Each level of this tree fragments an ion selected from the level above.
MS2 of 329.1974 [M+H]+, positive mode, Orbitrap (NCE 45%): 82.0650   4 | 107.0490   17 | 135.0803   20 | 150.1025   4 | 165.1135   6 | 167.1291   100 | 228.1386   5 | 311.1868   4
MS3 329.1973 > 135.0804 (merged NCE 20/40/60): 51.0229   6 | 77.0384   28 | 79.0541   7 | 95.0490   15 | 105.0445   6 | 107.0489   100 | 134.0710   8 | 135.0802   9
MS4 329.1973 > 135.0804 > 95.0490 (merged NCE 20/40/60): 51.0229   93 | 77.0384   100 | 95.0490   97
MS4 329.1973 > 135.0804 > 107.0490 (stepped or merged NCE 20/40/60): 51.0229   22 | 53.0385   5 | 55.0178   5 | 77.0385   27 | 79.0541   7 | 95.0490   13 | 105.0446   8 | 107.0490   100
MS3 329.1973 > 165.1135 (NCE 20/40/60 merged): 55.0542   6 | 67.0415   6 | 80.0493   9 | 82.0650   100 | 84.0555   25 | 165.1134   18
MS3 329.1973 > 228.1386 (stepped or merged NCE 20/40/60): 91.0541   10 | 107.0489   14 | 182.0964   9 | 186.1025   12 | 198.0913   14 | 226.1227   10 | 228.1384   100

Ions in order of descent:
C18H25N4O2+ -(C9H14N4O)-> C9H11O+ -(C3H4)-> C6H7O+
C18H25N4O2+ -(C9H14N4O)-> C9H11O+ -(C2H4)-> C7H7O+
C18H25N4O2+ -(C10H12O2)-> C8H13N4+
C18H25N4O2+ -(C3H7N3O)-> C15H18NO+
formula	C18H24N4O2
name	2-(4-ETHOXYPHENYL)-1-[4-(4-METHYL-4H-1,2,4-TRIAZOL-3-YL)PIPERIDIN-1-YL]ETHAN-1-ONE
smiles	CCOc1ccc(CC(=O)N2CCC(c3nncn3C)CC2)cc1
